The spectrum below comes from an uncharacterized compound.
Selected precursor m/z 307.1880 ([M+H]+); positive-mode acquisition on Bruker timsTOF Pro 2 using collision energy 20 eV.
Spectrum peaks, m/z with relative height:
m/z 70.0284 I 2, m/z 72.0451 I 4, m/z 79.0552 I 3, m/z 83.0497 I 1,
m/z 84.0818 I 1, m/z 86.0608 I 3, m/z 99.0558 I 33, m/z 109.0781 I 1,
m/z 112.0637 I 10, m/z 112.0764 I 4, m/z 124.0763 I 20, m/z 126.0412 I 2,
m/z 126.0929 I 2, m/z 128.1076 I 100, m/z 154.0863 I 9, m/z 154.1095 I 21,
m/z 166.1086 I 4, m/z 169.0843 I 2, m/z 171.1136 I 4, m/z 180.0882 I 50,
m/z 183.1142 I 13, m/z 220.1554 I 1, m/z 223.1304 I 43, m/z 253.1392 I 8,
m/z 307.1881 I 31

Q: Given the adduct [M+H]+, what is the neutral mass? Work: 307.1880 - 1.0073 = 306.1807 Da.
Neutral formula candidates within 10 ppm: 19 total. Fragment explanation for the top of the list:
C14H22N6O2 +1.0 ppm, 100%
C9H23ClN10 +3.8 ppm, 89%
C12H27N4O3P -4.4 ppm, 98%
C12H21F3N6 +9.0 ppm, 92%
Coverage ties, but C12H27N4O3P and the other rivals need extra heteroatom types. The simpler C14H22N6O2 is right (+1.0 ppm; RDBE 7).
Fragment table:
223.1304 C9H15N6O+, loss of C5H8O
183.1142 C9H15N2O2+, loss of C5H8N4
180.0882 C7H10N5O+, loss of C7H13NO
154.1095 C6H12N5+, loss of C8H11NO2
128.1076 C7H14NO+, loss of C7H9N5O
124.0763 C7H10NO+, loss of C7H13N5O
99.0558 C4H7N2O+, loss of C10H16N4O
Structural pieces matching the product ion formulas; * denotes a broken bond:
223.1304 *CCN(*)C(=O)NCc1nnnn1CC1CC1
183.1142 *CNC(=O)N1CCOCC1C1CC1
180.0882 *C(=O)NCc1nnnn1CC1CC1
154.1095 *NCc1nnnn1CC1CC1
Structure: O=C(NCc1nnnn1CC1CC1)N1CCOCC1C1CC1 (C14H22N6O2).
